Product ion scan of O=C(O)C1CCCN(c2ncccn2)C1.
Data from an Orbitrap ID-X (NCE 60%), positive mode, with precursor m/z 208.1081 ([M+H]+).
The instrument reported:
134.071|100 C7H8N3+
108.055|49 C5H6N3+
162.103|32 C9H12N3+
97.039|30
122.071|27 C6H8N3+
67.054|10 C5H7+
96.055|9 C4H6N3+
55.054|7 C4H7+
106.040|7 C5H4N3+
81.044|6 C4H5N2+
95.060|5
107.060|5 C6H7N2+
120.055|4 C6H6N3+
80.049|4 C5H6N+
160.087|3 C9H10N3+
133.063|2 C7H7N3+
